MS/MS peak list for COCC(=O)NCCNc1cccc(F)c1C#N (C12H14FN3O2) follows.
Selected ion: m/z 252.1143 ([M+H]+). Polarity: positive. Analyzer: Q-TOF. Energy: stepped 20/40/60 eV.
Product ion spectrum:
116.0708 | 100 <C5H10NO2+>
122.0402 | 2 <C7H5FN+>
147.0358 | 2 <C8H4FN2+>
163.0666 | 9 <C9H8FN2+>
235.0878 | 8 <C12H12FN2O2+>
Ion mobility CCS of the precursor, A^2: 153.8
